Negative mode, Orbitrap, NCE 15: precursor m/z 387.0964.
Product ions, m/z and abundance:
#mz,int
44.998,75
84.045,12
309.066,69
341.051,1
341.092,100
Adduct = [M+HCOO]-
Formula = C15H19ClN2O5
Fragments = 341.092 C15H18ClN2O5-, 309.066 C14H14ClN2O4-, 84.045 C4H6NO-, 44.998 CHO2-
Smiles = COC(=O)CCCNC(=O)c1cnc(OC2CCOC2)c(Cl)c1
